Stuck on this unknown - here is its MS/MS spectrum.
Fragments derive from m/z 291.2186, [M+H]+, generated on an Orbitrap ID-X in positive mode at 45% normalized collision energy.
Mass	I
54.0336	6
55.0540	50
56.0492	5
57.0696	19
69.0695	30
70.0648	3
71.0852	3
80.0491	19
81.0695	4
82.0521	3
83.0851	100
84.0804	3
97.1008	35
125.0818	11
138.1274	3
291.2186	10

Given [M+H]+, one obtains M = 291.2186 - 1.0073 = 290.2113 Da.
Mass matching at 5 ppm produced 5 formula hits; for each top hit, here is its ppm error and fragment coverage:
C13H27FN4O2 -1.7 ppm, 90%
C16H26N4O +2.3 ppm, 100%
C14H31N2O2P -3.4 ppm, 90%
C15H31ClN2O -4.0 ppm, 84%
Of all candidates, C16H26N4O explains the product ions best (+2.3 ppm, RDBE 6).
Working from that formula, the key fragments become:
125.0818 C5H9N4+, loss of C11H18O
97.1008 C7H13+, loss of C9H14N4O
83.0851 C6H11+, loss of C10H16N4O
80.0491 C5H6N+, loss of C11H21N3O
69.0695 C5H9+, loss of C11H18N4O
57.0696 C4H9+, loss of C12H18N4O; butyl cation
55.0540 C4H7+, loss of C12H20N4O
These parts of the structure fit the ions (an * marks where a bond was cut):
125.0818 *N1CCn2nncc2C1
97.1008 *C1CCC(C)CC1
Annotated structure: 2-(4-methylcyclohexyl)-1-{4H,5H,6H,7H-[1,2,3]triazolo[1,5-a]pyrazin-5-yl}butan-1-one (C16H26N4O), CCC(C(=O)N1CCn2nncc2C1)C1CCC(C)CC1
